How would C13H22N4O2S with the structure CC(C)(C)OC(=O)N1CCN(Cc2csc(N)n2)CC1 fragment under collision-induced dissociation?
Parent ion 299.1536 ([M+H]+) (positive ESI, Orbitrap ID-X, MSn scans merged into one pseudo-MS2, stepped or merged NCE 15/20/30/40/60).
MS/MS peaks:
above 30% of base peak: 113.0165 [C4H5N2S+], 199.1011 [C8H15N4S+], 243.0910 [C9H15N4O2S+]
5-30%: 44.9793, 57.0697 [C4H9+], 70.9948, 86.0057 [C3H4NS+], 87.0915 [C4H11N2+]
